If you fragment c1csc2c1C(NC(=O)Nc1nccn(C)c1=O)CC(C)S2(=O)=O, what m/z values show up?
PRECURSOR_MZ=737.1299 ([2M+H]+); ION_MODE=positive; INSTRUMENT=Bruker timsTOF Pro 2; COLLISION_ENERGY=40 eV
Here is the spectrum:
strong (>30%): 126.0662 [C5H8N3O+]
medium (5-30%): 152.0458 [C6H6N3O2+] 169.0721 [C6H9N4O2+] 152.0486
weak (<5%): 169.0795 [C8H13N2S+] 201.0039 [C8H9O2S2+]
